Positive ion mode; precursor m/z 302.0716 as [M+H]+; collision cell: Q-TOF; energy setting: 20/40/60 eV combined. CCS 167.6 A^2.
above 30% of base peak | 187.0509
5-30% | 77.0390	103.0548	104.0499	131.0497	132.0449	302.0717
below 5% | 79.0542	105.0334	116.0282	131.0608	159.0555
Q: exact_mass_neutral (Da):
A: 301.0633
Q: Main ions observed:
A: 187.0509 C10H7N2O2+, 116.0282 C3H6N3S+, 77.0390 C6H5+
Q: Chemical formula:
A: C13H11N5O2S
Q: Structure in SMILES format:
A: Cc1nnc(NC(=O)c2cc(-c3ccccc3O)n[nH]2)s1
